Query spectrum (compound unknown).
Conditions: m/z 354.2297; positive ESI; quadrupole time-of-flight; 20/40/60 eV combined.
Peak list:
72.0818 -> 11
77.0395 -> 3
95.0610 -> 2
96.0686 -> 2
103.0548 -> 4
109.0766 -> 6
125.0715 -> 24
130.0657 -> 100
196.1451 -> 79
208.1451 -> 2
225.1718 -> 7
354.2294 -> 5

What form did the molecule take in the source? [M+H]+. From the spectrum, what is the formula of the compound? C20H27N5O. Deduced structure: CCN1CCOC(CNCc2cccc3cc[nH]c23)C1c1cnn(C)c1.
